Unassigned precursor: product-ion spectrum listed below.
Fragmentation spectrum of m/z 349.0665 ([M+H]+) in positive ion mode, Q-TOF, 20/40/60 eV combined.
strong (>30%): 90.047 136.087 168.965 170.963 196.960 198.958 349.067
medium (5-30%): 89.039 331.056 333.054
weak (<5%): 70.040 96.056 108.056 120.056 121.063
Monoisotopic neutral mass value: 348.0586
PRECURSOR_FORMULA: C15H18BrN4O+
Top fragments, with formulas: 196.960 C8H6BrO+; 168.965 C7H6Br+; 136.087 C7H10N3+; 90.047 C7H6+; 89.039 C7H5+
Which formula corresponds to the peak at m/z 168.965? C7H6Br+
Single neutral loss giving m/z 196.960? C7H12N4
What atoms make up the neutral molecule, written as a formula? C15H17BrN4O
Rings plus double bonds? 9
Annotated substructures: amide, benzene ring, aryl bromide
Elucidated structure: Cc1c(Br)cccc1C(=O)NCCc1nncn1C1CC1
Identity: 3-bromo-N-[2-(4-cyclopropyl-4H-1,2,4-triazol-3-yl)ethyl]-2-methylbenzamide
